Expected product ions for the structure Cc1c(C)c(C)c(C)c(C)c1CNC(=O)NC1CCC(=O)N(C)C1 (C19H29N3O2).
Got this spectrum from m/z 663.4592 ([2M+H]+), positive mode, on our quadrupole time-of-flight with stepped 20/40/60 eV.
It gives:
111.0555 3 C5H7N2O+
112.0764 2 C6H10NO+
129.1027 9 C6H13N2O+
155.0820 66 C7H11N2O2+
161.1329 100 C12H17+
184.1085 33 C8H14N3O2+
332.2335 73 C19H30N3O2+
